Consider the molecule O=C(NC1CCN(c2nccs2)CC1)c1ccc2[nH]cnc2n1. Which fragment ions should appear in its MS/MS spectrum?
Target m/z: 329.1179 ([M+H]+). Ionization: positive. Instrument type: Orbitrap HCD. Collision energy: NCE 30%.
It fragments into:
intense at m/z 113.0167 [C4H5N2S+] / 167.0638 [C8H11N2S+].
moderate at m/z 164.0456 / 329.1182 [C15H17N6OS+].
faint at m/z 139.0325 [C6H7N2S+].
